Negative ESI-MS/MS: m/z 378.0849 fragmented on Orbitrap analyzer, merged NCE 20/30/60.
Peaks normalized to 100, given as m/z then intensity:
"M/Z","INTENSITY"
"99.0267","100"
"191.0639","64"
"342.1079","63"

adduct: [M+Cl]-
formula: C18H18FN3OS
precursor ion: C18H18ClFN3OS-
rdbe: 11
smiles: Cc1ccc(NC(=O)c2sc(-n3cccc3)nc2C(C)C)cc1F
name: N-(3-FLUORO-4-METHYLPHENYL)-4-(PROPAN-2-YL)-2-(1H-PYRROL-1-YL)-1,3-THIAZOLE-5-CARBOXAMIDE
